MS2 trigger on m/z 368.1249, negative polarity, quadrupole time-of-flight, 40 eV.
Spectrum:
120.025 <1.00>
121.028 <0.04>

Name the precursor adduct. [M-H]-
Enter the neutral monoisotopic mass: 369.1311
Which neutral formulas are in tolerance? C19H19N3O5 (-0.8 ppm), C20H20FN3OS (+2.9 ppm), C10H24ClF3N5O2P (+3.7 ppm); 90 CHNOPSFCl formulas within 10 ppm
Suggest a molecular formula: C20H20FN3OS
Identify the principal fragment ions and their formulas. 120.025 C7H3FN-
Putative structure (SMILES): c1(C)c(NCc2cc(F)ccc2C#N)cccc1C(=O)N1CCSCC1
